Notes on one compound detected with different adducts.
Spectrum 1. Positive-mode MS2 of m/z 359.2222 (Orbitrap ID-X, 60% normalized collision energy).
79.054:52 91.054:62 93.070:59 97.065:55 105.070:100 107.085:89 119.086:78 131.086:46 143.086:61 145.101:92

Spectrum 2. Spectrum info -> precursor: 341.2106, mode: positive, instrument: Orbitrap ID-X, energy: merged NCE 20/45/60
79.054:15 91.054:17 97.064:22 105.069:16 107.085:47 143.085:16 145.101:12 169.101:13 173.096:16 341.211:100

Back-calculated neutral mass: 358.2149 from 359.2222 as [M+H]+; 358.2139 from 341.2106 as [M+H-H2O]+.
{"formula": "C22H30O4", "fragments": "from the [M+H-H2O]+ precursor, 173.096 C12H13O+, 107.085 C8H11+, 105.069 C8H9+, 97.064 C6H9O+, 91.054 C7H7+", "class": "Androstane steroids", "smiles": "CC12CCC(=O)C=C1C=CC1C2CCC2(C)C1CCC2(O)CCC(=O)O", "name": "Canrenoic acid"}
